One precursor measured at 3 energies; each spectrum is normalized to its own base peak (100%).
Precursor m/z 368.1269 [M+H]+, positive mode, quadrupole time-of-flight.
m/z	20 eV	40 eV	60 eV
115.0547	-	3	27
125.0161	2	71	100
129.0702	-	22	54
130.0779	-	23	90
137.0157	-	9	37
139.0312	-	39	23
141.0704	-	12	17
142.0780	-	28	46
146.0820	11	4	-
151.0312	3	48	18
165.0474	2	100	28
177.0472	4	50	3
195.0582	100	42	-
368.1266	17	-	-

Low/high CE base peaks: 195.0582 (C11H12ClO+) / 125.0161 (C7H6Cl+).
Question: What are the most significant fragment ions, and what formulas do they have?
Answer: 195.0582 C11H12ClO+; 177.0472 C11H10Cl+; 165.0474 C10H10Cl+; 151.0312 C9H8Cl+; 146.0820 C6H12NO3+; 142.0780 C11H10+; 141.0704 C11H9+; 139.0312 C8H8Cl+
Question: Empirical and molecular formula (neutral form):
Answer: C18H22ClNO5
Question: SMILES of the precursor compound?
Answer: O=C(O)CC1CN(C(=O)C2(c3cccc(Cl)c3)CCOCC2)CCO1
